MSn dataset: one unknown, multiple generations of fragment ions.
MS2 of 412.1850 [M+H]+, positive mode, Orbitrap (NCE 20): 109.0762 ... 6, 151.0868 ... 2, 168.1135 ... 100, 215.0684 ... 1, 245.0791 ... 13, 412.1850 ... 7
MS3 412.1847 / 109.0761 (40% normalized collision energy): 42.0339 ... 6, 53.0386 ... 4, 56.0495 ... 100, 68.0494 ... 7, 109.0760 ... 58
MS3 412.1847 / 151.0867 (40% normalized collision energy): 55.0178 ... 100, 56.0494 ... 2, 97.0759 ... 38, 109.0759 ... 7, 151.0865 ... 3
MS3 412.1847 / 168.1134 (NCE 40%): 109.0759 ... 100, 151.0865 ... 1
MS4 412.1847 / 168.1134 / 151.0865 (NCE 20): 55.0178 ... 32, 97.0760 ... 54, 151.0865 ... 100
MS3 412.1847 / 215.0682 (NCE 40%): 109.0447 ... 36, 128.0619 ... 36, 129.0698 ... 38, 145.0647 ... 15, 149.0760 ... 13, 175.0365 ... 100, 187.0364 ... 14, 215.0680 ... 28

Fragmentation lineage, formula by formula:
C20H25F3N3O3+, minus C14H16F3NO3 gives C6H9N2+
C20H25F3N3O3+, minus C12H14F3NO2 gives C8H11N2O+
C20H25F3N3O3+, minus C12H11F3O2 gives C8H14N3O+, minus H3N gives C8H11N2O+
C20H25F3N3O3+, minus C9H15N3O2 gives C11H10F3O+
Which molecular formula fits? C20H24F3N3O3
Identified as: 3-(1,5-dimethyl-1H-pyrazol-4-yl)-N-{4-[3-(trifluoromethoxy)phenyl]oxan-4-yl}propanamide
Structure, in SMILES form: Cc1c(CCC(=O)NC2(c3cccc(OC(F)(F)F)c3)CCOCC2)cnn1C
